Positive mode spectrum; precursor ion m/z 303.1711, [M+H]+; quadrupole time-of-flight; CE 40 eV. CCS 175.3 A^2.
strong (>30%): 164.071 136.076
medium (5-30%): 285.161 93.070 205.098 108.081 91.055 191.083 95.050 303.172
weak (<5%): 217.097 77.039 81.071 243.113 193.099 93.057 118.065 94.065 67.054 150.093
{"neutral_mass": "302.1630", "precursor_ion": "C17H23N2O3+", "formula": "C17H22N2O3", "rdbe": "8", "smiles": "CC(C)c1cc(C(=O)N2CC3CC4CC3C2C4O)cc(O)n1", "name": "4-[2-hydroxy-6-(propan-2-yl)pyridine-4-carbonyl]-4-azatricyclo[4.2.1.0,3,7]nonan-2-ol"}
